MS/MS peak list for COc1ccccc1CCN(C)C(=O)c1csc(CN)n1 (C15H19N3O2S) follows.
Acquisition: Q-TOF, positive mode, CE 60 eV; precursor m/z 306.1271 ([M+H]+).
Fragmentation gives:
68.980, 31; 77.040, 1000; 79.055, 783; 83.991, 196; 91.055, 781; 96.998, 246; 98.006, 60; 103.055, 904; 105.071, 923; 111.986, 767; 115.055, 53; 119.050, 80; 120.058, 178; 124.993, 173; 135.081, 135; 170.060, 85
CCS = 165.4
